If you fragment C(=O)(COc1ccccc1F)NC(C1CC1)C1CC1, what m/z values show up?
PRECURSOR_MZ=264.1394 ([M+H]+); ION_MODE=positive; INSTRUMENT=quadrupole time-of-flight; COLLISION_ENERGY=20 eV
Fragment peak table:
mz,intensity,formula
264.1396,70,C15H19FNO2+
236.1452,14,C14H19FNO+
222.0925,14,C12H13FNO2+
182.0616,8,C9H9FNO2+
170.0616,17,C8H9FNO2+
153.1151,22,C9H15NO+
125.0399,35,C7H6FO+
124.1126,16,C8H14N+
112.1124,38,C7H14N+
95.0857,100,C7H11+
93.0701,5,C7H9+
67.0541,9,C5H7+
Ion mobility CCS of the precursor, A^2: 159.2
